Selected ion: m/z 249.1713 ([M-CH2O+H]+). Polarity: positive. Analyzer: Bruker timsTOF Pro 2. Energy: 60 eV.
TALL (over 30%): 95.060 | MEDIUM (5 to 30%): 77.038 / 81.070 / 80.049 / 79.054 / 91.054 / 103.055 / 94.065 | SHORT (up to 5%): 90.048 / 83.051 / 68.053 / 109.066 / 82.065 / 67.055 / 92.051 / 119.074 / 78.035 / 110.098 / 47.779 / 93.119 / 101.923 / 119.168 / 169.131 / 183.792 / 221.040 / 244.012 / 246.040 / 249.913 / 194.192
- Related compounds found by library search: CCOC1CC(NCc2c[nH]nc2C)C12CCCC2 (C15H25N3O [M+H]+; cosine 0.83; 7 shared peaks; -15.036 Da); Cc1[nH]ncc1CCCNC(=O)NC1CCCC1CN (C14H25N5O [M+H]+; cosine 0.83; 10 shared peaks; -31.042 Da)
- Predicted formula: C14H22N4O2
- Identify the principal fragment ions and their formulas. 109.066 C7H9O+, 95.060 C5H7N2+, 94.065 C6H8N+, 83.051 C5H7O+, 80.049 C5H6N+
- Structural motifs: amide; tertiary amine; piperazine; pyrazole
- Output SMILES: Cc1n[nH]cc1CN1CCN(C(=O)C2CCCO2)CC1
- Name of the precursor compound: 1-[(3-methyl-1H-pyrazol-4-yl)methyl]-4-(oxolane-2-carbonyl)piperazine
